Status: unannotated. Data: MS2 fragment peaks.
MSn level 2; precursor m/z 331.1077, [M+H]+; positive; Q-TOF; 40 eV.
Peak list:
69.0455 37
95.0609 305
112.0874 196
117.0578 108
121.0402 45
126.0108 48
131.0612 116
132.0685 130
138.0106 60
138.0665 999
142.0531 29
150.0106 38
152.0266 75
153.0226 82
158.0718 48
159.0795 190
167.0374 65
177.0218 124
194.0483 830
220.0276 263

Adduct [M+H]+ -> M = 331.1077 - 1.0073 = 330.1004 Da
77 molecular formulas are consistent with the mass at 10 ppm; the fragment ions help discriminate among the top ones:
C20H14N2O3 -0.1 ppm, 100%
C10H12F2N8O3 +1.2 ppm, 100%
C15H15ClN6O +2.5 ppm, 100%
Fragments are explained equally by C15H15ClN6O and C20H14N2O3; identified formula C15H15ClN6O (+2.5 ppm, RDBE 11).
Peak-by-peak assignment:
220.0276 C10H7ClN3O+, loss of C5H9N3
194.0483 C9H9ClN3+, loss of C6H7N3O
177.0218 C9H6ClN2+, loss of C6H10N4O
158.0718 C9H8N3+, loss of C6H8ClN3O
138.0665 C6H8N3O+, loss of C9H8ClN3
121.0402 C6H5N2O+, loss of C9H11ClN4
112.0874 C5H10N3+, loss of C10H6ClN3O
95.0609 C5H7N2+, loss of C10H9ClN4O
69.0455 C3H5N2+, loss of C12H11ClN4O
Substructure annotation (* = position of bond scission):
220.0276 *C(=O)Nc1ccn(-c2ccccc2Cl)n1
194.0483 *Nc1ccn(-c2ccccc2Cl)n1
177.0218 *c1ccn(-c2ccccc2Cl)n1
158.0718 *Nc1ccn(-c2ccccc2*)n1
What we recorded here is 1-[1-(2-chlorophenyl)-1H-pyrazol-3-yl]-3-(3,5-dimethyl-1H-pyrazol-4-yl)urea, with formula C15H15ClN6O and SMILES Cc1n[nH]c(C)c1NC(=O)Nc1ccn(-c2ccccc2Cl)n1.
A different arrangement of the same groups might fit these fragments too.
